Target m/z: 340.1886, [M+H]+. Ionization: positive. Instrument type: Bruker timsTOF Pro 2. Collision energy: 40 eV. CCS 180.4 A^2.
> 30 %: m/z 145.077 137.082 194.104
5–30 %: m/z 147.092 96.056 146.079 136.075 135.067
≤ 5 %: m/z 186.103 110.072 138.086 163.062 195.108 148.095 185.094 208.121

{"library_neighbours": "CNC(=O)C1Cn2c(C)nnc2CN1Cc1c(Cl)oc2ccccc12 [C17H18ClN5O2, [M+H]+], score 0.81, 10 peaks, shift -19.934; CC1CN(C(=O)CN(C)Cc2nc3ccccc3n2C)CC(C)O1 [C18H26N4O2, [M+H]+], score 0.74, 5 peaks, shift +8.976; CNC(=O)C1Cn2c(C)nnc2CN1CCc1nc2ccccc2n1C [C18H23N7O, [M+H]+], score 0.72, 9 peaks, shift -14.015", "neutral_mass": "339.1808", "candidate_formulas": "C17H21N7O (+1.7 ppm), C22H23F2N (+4.3 ppm), C18H26FNO4 (-9.6 ppm); 34 CHNOPSFCl formulas within 10 ppm", "formula": "C17H21N7O", "precursor_ion": "C17H22N7O+", "fragments": "194.104 C8H12N5O+, 145.077 C9H9N2+, 137.082 C6H9N4+", "smiles": "CNC(=O)C1Cn2c(C)nnc2CN1Cc1nc2ccccc2n1C"}
